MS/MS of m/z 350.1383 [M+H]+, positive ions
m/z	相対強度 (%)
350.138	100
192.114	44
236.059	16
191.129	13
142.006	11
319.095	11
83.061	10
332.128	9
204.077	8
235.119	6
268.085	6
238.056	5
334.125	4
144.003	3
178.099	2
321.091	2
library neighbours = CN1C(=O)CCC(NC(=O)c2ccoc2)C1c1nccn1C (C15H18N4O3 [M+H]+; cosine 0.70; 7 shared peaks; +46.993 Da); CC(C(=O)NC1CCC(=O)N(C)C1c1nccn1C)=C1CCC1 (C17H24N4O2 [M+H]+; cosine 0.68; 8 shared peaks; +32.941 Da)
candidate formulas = C16H20ClN5O2 (+1.3 ppm), C11H21Cl2N9 (+3.8 ppm), C19H18F3NO2 (+5.9 ppm); 69 CHNOPSFCl formulas within 10 ppm
formula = C16H20ClN5O2
groups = amide, lactam, imidazole, aryl chloride
smiles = CN1C(=O)CCC(NC(=O)c2cc(Cl)cn2C)C1c1nccn1C
instrument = Bruker timsTOF Pro 2
collision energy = 20 eV
ccs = 185.4
